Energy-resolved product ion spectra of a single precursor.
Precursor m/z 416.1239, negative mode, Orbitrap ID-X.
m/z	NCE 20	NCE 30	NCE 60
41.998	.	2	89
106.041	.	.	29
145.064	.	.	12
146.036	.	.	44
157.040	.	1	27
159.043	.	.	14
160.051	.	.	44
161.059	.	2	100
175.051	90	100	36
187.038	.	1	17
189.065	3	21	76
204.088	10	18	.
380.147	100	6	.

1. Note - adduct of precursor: [M+Cl]-
2. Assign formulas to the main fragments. 380.147 C18H18N7O3-, 204.088 C9H10N5O-, 160.051 C8H6N3O-, 157.040 C9H5N2O-, 145.064 C8H7N3-, 41.998 CNO-
3. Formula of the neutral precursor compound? C18H19N7O3
4. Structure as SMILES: COc1ccc(NC(=O)NCc2cccc(C(N)=O)c2)cc1-n1nnnc1C
